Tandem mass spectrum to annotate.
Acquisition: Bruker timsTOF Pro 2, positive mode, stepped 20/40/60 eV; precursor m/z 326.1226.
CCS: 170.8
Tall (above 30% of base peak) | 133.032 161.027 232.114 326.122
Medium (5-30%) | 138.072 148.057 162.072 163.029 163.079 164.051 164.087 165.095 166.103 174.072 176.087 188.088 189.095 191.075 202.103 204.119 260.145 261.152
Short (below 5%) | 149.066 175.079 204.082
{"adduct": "[M+H]+", "formula": "C16H20FNO3S", "smiles": "Cc1ccc(F)c2c1N(C(=O)CC1CCS(=O)(=O)C1)CCC2"}
